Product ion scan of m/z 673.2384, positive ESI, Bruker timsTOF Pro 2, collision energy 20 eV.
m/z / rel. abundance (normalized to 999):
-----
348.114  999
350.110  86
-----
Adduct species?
[2M+Na]+
Determine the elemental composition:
C18H19N3OS
